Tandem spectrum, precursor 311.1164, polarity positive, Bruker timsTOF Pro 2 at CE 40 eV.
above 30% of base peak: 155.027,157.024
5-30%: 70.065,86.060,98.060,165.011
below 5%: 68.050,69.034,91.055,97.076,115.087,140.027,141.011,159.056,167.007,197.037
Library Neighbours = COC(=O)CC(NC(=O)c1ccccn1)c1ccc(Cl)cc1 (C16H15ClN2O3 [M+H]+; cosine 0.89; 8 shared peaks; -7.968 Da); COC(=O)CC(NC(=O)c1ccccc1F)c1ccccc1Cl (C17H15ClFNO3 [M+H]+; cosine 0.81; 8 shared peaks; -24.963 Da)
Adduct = [M+H]+
Formula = C15H19ClN2O3
Precursor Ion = C15H20ClN2O3+
Fragments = 165.011 C9H6ClO+; 155.027 C8H8ClO+; 98.060 C5H8NO+; 86.060 C4H8NO+; 70.065 C4H8N+
Smiles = COC(=O)CC(NC(=O)C1CCNC1)c1ccc(Cl)cc1
